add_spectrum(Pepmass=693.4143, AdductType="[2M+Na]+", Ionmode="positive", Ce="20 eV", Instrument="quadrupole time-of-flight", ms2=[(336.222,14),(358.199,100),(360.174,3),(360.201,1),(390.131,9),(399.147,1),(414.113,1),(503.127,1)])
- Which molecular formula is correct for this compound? C17H26FN5O
